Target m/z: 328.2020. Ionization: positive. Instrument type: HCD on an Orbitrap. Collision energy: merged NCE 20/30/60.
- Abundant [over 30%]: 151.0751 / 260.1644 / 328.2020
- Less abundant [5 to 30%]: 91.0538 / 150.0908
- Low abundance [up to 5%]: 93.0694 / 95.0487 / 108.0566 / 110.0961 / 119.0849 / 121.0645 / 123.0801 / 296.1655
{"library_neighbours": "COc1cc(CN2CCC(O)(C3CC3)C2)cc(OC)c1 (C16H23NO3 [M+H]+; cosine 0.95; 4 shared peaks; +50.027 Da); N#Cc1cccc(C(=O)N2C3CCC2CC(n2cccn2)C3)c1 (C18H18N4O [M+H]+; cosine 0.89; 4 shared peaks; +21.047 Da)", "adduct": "[M+H]+", "neutral_mass": "327.1947", "formula": "C19H25N3O2", "precursor_ion": "C19H26N3O2+", "fragments": "260.1644 C16H22NO2+; 151.0751 C9H11O2+; 150.0908 C9H12NO+; 121.0645 C8H9O+; 91.0538 C7H7+", "smiles": "COc1cc(CN2C3CCC2CC(n2cccn2)C3)cc(OC)c1"}
